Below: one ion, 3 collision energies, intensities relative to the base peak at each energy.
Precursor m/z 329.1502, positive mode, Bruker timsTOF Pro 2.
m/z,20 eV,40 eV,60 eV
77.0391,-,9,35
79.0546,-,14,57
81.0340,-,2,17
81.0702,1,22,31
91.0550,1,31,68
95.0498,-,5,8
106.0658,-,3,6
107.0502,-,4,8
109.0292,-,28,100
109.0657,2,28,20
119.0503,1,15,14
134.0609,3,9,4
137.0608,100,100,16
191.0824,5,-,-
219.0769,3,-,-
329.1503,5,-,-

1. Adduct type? [M+H]+
2. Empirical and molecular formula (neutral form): C18H20N2O4
3. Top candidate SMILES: CNC(=O)C1CN(C(=O)c2occc2C(C)C)c2ccccc2O1
